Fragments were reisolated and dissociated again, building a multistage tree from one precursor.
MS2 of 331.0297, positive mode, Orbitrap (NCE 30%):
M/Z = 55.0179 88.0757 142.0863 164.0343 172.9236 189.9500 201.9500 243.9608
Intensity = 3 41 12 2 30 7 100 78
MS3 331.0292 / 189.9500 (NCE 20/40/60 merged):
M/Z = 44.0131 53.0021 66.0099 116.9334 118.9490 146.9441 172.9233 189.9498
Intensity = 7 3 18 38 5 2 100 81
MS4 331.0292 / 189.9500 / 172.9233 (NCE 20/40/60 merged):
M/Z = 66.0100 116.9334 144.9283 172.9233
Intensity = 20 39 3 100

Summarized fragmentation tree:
C12H16BrN2O4+, minus C7H11NO2 gives C5H5BrNO2+, minus H3N gives C5H2BrO2+
ADDUCT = [M+H]+
FORMULA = C12H15BrN2O4
SMILES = O=C(NCCC(=O)N1CCOCC1)c1ccc(Br)o1
